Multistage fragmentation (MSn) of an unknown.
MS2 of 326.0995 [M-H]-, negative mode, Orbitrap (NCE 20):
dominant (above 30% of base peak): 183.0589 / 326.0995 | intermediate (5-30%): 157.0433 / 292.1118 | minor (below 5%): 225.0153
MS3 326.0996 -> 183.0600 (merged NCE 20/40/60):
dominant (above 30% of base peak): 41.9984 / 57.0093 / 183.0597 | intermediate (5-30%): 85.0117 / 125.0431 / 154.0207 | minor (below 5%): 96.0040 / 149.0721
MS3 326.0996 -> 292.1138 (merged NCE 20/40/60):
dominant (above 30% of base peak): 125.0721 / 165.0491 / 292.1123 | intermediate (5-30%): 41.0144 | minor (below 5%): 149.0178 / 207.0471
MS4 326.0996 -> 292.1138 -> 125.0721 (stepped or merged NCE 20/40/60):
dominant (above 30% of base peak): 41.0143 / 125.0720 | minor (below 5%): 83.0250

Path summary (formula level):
C14H20N3O2S2- -(C6H9NOS)-> C8H11N2OS-
C14H20N3O2S2- -(H2S)-> C14H18N3O2S-
Question: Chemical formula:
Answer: C14H21N3O2S2
Question: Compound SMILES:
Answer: CCc1c(C(=O)NNC(=S)NCC2CCCO2)csc1C
